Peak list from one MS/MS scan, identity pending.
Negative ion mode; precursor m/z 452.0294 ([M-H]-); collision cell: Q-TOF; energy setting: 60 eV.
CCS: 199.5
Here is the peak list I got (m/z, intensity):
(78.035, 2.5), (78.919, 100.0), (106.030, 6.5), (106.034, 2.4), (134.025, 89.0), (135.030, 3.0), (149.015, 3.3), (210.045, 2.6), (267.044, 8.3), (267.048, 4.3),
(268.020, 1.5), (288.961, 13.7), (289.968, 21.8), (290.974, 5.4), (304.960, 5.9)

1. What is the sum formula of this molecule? C18H20BrN3O4S
2. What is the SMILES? c1(Br)cncc(C(=O)Nc2ccc(OCC)c(S(=O)(=O)N3CCCC3)c2)c1
